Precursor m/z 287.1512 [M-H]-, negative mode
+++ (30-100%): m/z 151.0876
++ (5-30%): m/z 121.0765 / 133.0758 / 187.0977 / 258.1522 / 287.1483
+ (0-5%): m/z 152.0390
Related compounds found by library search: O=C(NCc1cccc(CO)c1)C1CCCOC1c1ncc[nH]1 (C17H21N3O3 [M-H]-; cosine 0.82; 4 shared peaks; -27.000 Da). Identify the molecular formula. C15H20N4O2. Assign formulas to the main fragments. 187.0977 C10H11N4-, 151.0876 C8H11N2O-, 133.0758 C8H9N2-, 121.0765 C7H9N2-. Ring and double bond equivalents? 8. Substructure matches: amide, pyrazole. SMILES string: O1CCCC(C(=O)NCc2cccn2C)C1c1ccn[nH]1. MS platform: Bruker timsTOF Pro 2. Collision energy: 20 eV. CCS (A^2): 178.1.
